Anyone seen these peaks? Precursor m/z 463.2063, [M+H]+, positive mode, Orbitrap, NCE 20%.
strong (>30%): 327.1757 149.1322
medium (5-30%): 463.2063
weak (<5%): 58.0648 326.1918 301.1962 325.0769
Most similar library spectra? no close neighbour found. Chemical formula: C24H31FN2O4S. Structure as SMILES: O=C(NS(=O)(=O)N1CCC1)c1cc(C2CC2)c(OCC23CC4CC(CC(C4)C2)C3)cc1F.
